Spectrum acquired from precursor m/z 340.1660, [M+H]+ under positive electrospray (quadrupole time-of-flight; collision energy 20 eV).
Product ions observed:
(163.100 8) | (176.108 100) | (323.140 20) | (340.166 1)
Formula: C19H21N3O3
Fragments: 323.140 C19H19N2O3+; 176.108 C11H14NO+; 163.100 C10H13NO+
Smiles: CCC1CN(CC(=O)Nc2ccccc2C(N)=O)c2ccccc2O1
